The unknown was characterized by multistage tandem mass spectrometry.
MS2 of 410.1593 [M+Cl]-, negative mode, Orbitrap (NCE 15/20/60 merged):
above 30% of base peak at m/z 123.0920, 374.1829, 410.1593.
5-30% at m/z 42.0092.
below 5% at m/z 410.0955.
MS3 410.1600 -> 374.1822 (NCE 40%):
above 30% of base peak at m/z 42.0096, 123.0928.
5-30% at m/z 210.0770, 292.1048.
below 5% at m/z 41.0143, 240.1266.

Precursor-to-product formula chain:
C18H25ClN5O4- -(ClH)-> C18H24N5O4-
What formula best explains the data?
C18H25N5O4
Candidate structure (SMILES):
COc1cc(C(=O)NCc2nnnn2C2CCCCC2)cc(OC)c1OC
